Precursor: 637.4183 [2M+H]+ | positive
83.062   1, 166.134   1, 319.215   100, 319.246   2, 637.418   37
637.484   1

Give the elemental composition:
C17H26N4O2
Substructures:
amide, lactam, pyrazole
Can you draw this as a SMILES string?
CC1(C)Cc2[nH]ncc2CN(C(=O)CCC2(C)CCC(=O)N2)C1
MS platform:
Bruker timsTOF Pro 2
Collision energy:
20 eV
Collision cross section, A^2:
243.0
